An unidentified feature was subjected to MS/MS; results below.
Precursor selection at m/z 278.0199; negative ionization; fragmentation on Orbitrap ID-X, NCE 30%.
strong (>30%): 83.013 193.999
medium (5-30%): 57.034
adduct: [M-H]-
formula: C11H9ClF3NO2
smiles: FC(F)(F)c1cc(NC(=O)CC(C)=O)ccc1Cl
name: Fasentin
